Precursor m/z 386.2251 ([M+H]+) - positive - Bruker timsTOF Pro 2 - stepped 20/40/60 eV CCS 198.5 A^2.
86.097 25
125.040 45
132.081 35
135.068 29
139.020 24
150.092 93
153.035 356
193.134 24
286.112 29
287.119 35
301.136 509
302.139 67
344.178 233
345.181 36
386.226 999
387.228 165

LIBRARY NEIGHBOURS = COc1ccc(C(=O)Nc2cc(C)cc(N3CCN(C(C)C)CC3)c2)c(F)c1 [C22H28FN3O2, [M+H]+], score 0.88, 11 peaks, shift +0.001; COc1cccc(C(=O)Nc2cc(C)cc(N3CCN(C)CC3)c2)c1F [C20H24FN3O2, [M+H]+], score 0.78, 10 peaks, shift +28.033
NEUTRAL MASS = 385.2166
FORMULA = C22H28FN3O2
SMILES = COc1cccc(C(=O)Nc2cc(C)cc(N3CCN(C(C)C)CC3)c2)c1F
